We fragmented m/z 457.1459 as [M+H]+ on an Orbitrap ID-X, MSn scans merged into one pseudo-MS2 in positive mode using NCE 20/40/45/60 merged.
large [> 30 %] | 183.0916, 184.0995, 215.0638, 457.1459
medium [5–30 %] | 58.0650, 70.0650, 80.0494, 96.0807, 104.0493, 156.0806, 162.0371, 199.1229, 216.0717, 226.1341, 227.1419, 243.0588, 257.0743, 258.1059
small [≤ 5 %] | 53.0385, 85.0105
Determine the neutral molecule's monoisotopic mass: 456.1387
Write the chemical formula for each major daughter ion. 257.0743 C14H13N2OS+, 215.0638 C12H11N2S+, 184.0995 C12H12N2+, 183.0916 C12H11N2+, 104.0493 C7H6N+
Single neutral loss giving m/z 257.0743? C9H13ClN2O
Provide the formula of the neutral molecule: C23H25ClN4O2S
What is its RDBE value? 13
What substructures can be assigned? amide; methoxy; tertiary amine; thioether; benzene ring; piperidine; aryl chloride
Q: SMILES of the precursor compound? COc1ccc(NC(=O)CSC2=NC3(CCN(C)CC3)N=C2c2ccccc2)cc1Cl
